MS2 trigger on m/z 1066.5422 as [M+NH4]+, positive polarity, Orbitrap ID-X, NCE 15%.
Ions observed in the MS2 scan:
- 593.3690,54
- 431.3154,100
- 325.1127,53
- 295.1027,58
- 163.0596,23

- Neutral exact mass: 1048.5090
- Precursor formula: C50H84NO23+
- Assignment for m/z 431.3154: C27H43O4+
- Fragment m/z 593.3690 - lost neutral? C17H31NO14
- Molecular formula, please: C50H80O23
- Which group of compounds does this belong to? Steroids and steroid derivatives
- Structure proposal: CC1CCC2(OC1)OC1CC3C4CCC5CC(OC6OC(CO)C(OC7OC(CO)C(O)C(OC8OCC(O)C(O)C8O)C7OC7OC(CO)C(O)C(O)C7O)C(O)C6O)CCC5(C)C4CC(=O)C3(C)C1C2C
- Identity: Terrestrosin D
